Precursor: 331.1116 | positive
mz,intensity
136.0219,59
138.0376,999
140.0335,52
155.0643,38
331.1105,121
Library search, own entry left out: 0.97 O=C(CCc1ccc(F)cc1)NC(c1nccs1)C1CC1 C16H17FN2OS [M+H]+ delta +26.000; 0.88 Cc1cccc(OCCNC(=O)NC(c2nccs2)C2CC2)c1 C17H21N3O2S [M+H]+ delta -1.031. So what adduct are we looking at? [M+H]+. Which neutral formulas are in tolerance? C7H14ClF3N10 (-0.1 ppm), C17H18N2O3S (+1.5 ppm), C14H25ClF2S2 (-3.3 ppm), C10H23N2O6PS (+8.7 ppm), C13H20ClN4O2P (+9.3 ppm); 72 CHNOPSFCl formulas within 10 ppm. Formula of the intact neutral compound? C17H18N2O3S. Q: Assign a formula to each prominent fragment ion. 155.0643 C7H11N2S+; 138.0376 C7H8NS+; 136.0219 C7H6NS+. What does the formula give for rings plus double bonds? 10. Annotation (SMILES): c1cc(C(=O)O)ccc1CCC(=O)NC(c1nccs1)C1CC1. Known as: 4-(2-{[cyclopropyl(1,3-thiazol-2-yl)methyl]carbamoyl}ethyl)benzoic acid. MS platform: Bruker timsTOF Pro 2. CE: 20 eV. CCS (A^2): 169.9.
